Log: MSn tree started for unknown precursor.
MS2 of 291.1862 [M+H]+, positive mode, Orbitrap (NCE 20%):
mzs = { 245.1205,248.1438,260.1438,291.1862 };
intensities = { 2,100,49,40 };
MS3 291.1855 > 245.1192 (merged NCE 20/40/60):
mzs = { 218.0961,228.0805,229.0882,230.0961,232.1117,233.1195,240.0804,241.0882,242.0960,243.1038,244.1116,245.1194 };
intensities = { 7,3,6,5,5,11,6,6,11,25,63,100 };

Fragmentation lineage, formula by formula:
C20H23N2+ -(C2H8N)-> C18H15N+
Which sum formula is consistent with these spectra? C20H22N2
Which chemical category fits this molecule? Organoheterocyclic compounds / Benzocycloheptapyridines
Resolved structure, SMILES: CN1CCC(=C2c3ccccc3CCc3cccnc32)CC1
Molecule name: Azatadine
